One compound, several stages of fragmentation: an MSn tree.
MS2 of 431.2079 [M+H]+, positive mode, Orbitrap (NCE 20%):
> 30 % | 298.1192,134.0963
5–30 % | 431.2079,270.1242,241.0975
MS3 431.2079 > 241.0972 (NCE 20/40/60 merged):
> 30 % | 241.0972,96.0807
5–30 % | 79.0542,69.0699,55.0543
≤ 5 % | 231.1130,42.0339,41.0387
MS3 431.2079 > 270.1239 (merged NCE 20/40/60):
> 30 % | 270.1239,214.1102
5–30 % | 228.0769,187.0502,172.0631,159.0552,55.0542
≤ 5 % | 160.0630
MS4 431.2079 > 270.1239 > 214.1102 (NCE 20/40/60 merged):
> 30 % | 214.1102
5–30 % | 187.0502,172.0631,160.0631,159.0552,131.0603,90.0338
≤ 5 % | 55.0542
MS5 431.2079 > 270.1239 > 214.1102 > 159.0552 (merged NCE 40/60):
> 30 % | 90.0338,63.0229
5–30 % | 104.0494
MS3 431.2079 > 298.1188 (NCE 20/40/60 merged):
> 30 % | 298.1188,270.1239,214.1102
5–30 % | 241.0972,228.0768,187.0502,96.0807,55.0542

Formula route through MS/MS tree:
C25H27N4O3+ -(C11H14N2O)-> C14H13N2O2+
C25H27N4O3+ -(C10H11NO)-> C15H16N3O2+ -(C2H2NO)-> C13H14N2O+ -(C4H7)-> C9H7N2O+
C25H27N4O3+ -(C9H11N)-> C16H16N3O3+
1. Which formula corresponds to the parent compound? C25H26N4O3
2. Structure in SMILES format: O=C(NCC(=O)N1CCc2ccccc2C1)c1ccc2c(=O)n3c(nc2c1)CCCCC3
